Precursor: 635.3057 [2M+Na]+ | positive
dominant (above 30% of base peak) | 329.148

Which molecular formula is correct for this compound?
C16H22N2O4
Which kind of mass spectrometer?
Bruker timsTOF Pro 2
Collision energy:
40 eV
Collision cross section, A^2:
236.6
